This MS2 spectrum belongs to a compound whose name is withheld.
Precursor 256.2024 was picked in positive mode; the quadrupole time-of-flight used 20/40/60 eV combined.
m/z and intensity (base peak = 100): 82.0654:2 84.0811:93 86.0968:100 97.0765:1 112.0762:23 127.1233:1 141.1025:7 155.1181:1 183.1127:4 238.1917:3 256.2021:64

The [M+H]+ assignment implies a neutral mass of 256.2024 - 1.0073 = 255.1951 Da.
Got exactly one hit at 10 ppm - C13H25N3O2, +1.7 ppm error, RDBE 3.
Which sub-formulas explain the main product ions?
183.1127 C9H15N2O2+, loss of C4H11N
141.1025 C7H13N2O+, loss of C6H13NO
112.0762 C6H10NO+, loss of C7H16N2O
86.0968 C5H12N+, loss of C8H14N2O2
84.0811 C5H10N+, loss of C8H16N2O2
Structural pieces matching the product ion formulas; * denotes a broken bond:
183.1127 *CC(=O)N1CCN(CC(C)O)CC1
141.1025 *N1CCN(CC(C)O)CC1
112.0762 *C(=O)CN(C)C1CC1
86.0968 *CN(C)C1CC1
The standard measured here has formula C13H25N3O2 and structure CC(O)CN1CCN(C(=O)CN(C)C2CC2)CC1.
Chiral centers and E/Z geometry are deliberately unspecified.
